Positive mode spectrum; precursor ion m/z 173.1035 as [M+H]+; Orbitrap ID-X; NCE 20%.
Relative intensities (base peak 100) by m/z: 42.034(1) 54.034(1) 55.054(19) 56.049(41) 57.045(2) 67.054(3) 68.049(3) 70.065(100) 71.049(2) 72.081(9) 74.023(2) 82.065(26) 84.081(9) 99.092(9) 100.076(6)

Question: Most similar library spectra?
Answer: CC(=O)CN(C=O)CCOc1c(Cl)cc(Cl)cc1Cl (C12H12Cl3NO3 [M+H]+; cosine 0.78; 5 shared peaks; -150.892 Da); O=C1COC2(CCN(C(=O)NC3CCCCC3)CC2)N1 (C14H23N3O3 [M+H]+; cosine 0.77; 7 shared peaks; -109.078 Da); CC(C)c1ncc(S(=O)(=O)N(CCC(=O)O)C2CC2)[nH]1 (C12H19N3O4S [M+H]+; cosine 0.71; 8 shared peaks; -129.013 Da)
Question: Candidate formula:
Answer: C6H12N4O2
Question: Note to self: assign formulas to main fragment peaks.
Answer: 100.076 C5H10NO+, 84.081 C5H10N+, 82.065 C5H8N+, 72.081 C4H10N+, 70.065 C4H8N+, 68.049 C4H6N+, 56.049 C3H6N+, 55.054 C4H7+
Question: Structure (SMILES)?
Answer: [N-]=[N+]=NCCCCC(N)C(=O)O
Question: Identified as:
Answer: azidonorleucine
